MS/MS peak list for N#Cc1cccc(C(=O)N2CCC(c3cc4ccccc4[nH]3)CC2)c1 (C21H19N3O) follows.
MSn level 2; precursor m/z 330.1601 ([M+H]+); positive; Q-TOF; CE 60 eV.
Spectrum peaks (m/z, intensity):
74.0149	2	C6H2+
75.0231	7	C6H3+
76.0184	2
91.0550	2
102.0344	100	C7H4N+
130.0313	58
